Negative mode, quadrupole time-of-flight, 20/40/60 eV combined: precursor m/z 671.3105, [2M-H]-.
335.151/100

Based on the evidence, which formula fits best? C19H20N4O2
